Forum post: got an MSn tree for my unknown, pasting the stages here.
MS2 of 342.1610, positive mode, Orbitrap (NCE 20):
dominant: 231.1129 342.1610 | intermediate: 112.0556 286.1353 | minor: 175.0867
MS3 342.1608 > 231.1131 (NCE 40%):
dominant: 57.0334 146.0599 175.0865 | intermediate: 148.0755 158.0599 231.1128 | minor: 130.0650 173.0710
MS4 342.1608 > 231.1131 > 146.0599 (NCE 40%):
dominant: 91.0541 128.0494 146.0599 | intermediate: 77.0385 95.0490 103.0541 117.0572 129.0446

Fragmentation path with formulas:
C19H21FN3O2+ -(C6H6FN)-> C13H15N2O2+ -(C4H7NO)-> C9H8NO+
Q: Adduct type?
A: [M+H]+
Q: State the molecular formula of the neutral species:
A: C19H20FN3O2
Q: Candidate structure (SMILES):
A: CCC(=O)N1CCc2ccc(NC(=O)Nc3ccccc3F)cc2C1
